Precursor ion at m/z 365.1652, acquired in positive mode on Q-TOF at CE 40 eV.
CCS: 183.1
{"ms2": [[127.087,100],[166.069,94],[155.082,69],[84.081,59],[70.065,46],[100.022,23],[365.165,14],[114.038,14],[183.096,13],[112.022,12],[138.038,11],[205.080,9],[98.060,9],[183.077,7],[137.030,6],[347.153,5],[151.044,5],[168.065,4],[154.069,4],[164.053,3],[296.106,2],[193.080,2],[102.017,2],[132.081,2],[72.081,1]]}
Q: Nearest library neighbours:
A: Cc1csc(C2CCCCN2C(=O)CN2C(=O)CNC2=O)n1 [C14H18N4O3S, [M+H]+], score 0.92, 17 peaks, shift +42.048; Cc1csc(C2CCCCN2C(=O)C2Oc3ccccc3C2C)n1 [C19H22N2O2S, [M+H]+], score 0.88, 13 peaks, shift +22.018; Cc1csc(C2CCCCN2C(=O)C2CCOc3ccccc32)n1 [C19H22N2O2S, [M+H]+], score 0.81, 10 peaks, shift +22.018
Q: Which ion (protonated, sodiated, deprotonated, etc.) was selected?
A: [M+H]+
Q: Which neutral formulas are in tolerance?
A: C12H27F3N4OS2 (+0.2 ppm), C17H30ClO4P (+2.5 ppm), C17H24N4O3S (+2.8 ppm), C16H26ClFN2O4 (+3.9 ppm); 76 CHNOPSFCl formulas within 10 ppm
Q: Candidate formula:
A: C17H24N4O3S
Q: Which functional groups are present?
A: amide, imide, urea, piperidine, thiazole
Q: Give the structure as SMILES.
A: CCC1(C)NC(=O)N(CC(=O)N2CCCCC2c2nc(C)cs2)C1=O
